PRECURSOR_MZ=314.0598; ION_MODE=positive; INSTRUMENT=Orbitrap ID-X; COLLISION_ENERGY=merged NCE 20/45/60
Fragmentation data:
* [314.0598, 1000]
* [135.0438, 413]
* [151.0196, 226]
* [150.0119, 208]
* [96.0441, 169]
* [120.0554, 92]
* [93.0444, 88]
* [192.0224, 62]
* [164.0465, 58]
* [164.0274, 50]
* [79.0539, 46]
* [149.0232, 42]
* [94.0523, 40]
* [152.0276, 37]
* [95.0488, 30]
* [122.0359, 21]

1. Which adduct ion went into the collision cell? [M+H]+
2. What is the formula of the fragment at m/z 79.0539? C6H7+
3. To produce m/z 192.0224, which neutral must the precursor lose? C7H6O2
4. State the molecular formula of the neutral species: C15H11N3O3S
5. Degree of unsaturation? 12
6. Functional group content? ketone, thioether, benzene ring, pyridine
7. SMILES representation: O=C(CSc1nnc2ccccn12)c1ccc2c(c1)OCO2
